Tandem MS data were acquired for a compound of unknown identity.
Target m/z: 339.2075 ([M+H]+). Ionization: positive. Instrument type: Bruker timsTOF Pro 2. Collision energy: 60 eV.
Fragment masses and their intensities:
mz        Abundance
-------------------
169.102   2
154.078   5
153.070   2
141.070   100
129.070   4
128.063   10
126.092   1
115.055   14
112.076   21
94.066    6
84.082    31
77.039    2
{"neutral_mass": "338.1994", "precursor_ion": "C21H27N2O2+", "fragments": "141.070 C11H9+, 128.063 C10H8+, 112.076 C6H10NO+, 94.066 C6H8N+, 84.082 C5H10N+", "diagnostic_ions": "84.082 = tetrahydropyridinium (piperidine type)", "formula": "C21H26N2O2", "rdbe": "10", "groups": "amide; benzene ring; piperidine", "smiles": "CC(=O)N1CCC(C(=O)NC(C)Cc2ccc3ccccc3c2)CC1"}
